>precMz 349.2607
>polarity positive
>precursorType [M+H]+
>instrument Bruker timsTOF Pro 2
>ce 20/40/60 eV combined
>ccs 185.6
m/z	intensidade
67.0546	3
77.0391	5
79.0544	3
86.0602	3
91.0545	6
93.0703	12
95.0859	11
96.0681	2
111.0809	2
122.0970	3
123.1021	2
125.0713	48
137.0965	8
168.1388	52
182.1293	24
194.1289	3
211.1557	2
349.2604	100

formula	C19H32N4O2
smiles	CN1CCOC(CNC2CCCC23CCOCC3)C1c1ccnn1C
